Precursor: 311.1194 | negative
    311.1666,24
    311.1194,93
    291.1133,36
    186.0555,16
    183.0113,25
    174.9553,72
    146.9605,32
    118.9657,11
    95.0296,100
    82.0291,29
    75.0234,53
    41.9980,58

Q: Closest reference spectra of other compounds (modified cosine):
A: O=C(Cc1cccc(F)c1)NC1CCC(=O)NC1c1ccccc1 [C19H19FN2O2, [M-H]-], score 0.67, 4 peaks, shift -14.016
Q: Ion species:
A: [M-H]-
Q: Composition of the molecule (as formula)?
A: C18H17FN2O2
Q: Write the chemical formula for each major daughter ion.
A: 291.1133 C18H15N2O2-; 186.0555 C11H8NO2-; 95.0296 C6H4F-; 82.0291 C4H4NO-; 75.0234 C6H3-; 41.9980 CNO-
Q: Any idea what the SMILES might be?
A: O=C(NCC1CC(=O)N(c2ccccc2)C1)c1ccccc1F
Q: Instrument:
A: Orbitrap ID-X
Q: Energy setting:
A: merged NCE 20/30/60
